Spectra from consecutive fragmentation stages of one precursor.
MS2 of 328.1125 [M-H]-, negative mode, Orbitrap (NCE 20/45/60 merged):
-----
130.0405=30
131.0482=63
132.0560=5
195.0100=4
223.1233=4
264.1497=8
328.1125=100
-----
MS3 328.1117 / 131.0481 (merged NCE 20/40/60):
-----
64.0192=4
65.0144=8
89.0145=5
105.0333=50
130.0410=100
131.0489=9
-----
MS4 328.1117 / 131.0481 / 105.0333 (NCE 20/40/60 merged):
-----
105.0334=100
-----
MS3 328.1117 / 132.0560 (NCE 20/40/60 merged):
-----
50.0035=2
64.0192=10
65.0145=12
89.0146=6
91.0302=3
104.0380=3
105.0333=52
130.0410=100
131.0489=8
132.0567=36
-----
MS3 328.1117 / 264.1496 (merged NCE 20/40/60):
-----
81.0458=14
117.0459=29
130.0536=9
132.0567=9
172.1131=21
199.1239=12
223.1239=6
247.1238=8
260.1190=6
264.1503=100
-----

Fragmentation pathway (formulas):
C17H18N3O2S-, minus C10H13O2S gives C7H5N3-, minus C2H2 gives C5H3N3-
C17H18N3O2S-, minus C10H12O2S gives C7H6N3-
- Formula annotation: C17H19N3O2S
- Annotated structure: Cc1cc(C)c(C)c(S(=O)(=O)Nc2ccn3nccc3c2)c1C
